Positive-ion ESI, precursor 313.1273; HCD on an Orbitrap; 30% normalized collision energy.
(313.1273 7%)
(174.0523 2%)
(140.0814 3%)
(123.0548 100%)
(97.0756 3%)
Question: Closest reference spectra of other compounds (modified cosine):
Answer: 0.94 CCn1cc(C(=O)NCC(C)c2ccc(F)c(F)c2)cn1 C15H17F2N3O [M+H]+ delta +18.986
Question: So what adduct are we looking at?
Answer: [M+H]+
Question: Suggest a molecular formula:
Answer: C14H15F3N4O
Question: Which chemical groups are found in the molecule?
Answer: amide; pyridine; pyrazole; trifluoromethyl
Question: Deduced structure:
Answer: Cc1c(C(=O)NC(C)c2ccc(C(F)(F)F)nc2)cnn1C
